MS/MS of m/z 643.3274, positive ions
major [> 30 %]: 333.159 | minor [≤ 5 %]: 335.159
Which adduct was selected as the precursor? [2M+Na]+. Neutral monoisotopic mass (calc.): 310.1693. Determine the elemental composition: C16H23FN2O3. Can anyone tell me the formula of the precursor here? C32H46F2N4NaO6+. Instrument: Bruker timsTOF Pro 2. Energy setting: stepped 20/40/60 eV. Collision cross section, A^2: 253.3.
